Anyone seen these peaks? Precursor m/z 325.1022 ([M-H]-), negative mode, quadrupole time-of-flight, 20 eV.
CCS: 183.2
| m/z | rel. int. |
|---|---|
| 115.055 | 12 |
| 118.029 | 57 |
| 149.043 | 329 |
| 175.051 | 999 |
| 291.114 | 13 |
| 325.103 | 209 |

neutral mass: 326.1089
precursor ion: C18H17N2O2S-
fragments: 175.051 C9H7N2O2-; 149.043 C9H9S-; 118.029 C7H4NO-
formula: C18H18N2O2S
rdbe: 11
groups: amide; thioether; benzene ring
smiles: CNC(=O)c1cccc(NC(=O)C2SCCc3ccccc32)c1
